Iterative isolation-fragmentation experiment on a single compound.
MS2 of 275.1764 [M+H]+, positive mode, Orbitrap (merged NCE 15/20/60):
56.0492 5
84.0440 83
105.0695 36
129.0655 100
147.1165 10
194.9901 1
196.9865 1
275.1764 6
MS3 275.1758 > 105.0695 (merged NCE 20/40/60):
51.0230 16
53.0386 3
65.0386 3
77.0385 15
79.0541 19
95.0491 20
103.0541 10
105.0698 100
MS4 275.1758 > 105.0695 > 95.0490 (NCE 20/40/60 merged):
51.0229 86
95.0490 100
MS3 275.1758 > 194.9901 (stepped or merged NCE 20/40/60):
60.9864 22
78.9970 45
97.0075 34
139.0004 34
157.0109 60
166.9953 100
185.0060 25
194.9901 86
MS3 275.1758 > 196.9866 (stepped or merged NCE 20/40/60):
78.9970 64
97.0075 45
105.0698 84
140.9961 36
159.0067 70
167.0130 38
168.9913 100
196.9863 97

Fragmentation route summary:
C16H23N2O2+ -(C8H14N2O2)-> C8H9+
Question: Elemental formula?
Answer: C16H22N2O2
Question: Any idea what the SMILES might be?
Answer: Cc1ccccc1CC(C)(C)NC(=O)C1CCC(=O)N1
